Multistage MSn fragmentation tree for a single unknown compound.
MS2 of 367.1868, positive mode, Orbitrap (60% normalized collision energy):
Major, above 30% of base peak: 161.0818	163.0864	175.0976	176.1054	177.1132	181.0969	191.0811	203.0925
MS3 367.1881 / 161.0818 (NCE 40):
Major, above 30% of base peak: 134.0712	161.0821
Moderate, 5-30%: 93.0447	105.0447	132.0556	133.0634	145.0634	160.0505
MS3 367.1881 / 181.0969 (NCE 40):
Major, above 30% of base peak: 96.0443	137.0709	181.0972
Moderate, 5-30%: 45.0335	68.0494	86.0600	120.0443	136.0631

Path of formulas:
C19H23N6O2+, minus C11H14N2O2 gives C8H9N4+
Adduct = [M+H]+
Formula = C19H22N6O2
Smiles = CN(C)c1nc2ccc(NC(=O)c3cncc(N4CCOCC4)c3)cc2[nH]1
